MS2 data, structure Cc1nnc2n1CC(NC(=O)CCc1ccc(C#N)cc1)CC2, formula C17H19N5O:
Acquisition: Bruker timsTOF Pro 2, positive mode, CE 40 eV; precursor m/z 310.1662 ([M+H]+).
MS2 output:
68.050:0.025 (C4H6N+);
70.066:0.028 (C4H8N+);
78.034:0.042 (C5H4N+);
84.056:0.041 (C3H6N3+);
95.061:0.058 (C5H7N2+);
97.064:0.035 (C6H9O+);
103.055:0.050 (C8H7+);
110.072:0.094 (C5H8N3+);
116.051:0.040 (C8H6N+);
124.088:0.057 (C6H10N3+);
130.066:0.195 (C9H8N+);
134.072:0.042 (C7H8N3+);
136.088:1.000 (C7H10N3+);
153.114:0.096 (C7H13N4+);
154.100:0.166;
310.167:0.068 (C17H20N5O+)
Ion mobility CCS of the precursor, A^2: 164.8
